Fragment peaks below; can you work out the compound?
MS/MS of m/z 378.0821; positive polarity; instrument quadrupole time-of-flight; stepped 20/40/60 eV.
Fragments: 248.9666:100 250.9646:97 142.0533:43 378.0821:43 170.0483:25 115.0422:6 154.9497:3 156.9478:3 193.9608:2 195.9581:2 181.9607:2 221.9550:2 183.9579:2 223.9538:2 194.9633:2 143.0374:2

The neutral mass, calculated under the [M+H]+ assumption, is 378.0821 - 1.0073 = 377.0748 Da.
Elemental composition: C17H20BrN3O2, +2.5 ppm, RDBE 9.
Peak-by-peak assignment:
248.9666 C10H6BrN2O+, loss of C7H15NO
170.0483 C10H6N2O+, loss of C7H15BrNO
142.0533 C9H6N2+, loss of C8H15BrNO2
Suggested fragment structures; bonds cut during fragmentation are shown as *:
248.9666 *C(=O)c1cnn(-c2ccc(Br)cc2)c1
170.0483 *C(=O)c1cnn(-c2ccc(*)cc2)c1
142.0533 *c1ccc(-n2cc(*)cn2)cc1
Best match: CCN(CC1CCOC1)C(=O)c1cnn(-c2ccc(Br)cc2)c1 [C17H20BrN3O2]
